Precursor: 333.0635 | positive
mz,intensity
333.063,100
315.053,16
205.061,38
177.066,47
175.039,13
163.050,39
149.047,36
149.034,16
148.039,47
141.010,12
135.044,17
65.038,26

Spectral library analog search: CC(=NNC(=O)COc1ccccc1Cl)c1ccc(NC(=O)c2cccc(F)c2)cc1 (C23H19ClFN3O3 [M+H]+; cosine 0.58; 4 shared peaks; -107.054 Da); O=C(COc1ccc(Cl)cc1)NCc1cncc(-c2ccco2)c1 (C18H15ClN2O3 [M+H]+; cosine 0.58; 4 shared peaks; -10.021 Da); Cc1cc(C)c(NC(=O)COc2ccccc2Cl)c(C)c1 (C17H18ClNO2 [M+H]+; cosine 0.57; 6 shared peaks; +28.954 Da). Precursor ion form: [M+H]+. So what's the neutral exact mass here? 332.0564. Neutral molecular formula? C16H13ClN2O4. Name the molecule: N-[(E)-1,3-benzodioxol-5-ylmethylideneamino]-2-(3-chlorophenoxy)acetamide. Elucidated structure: O=C(COc1cccc(Cl)c1)NN=Cc1ccc2c(c1)OCO2. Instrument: Orbitrap ID-X. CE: merged NCE 20/30/60.
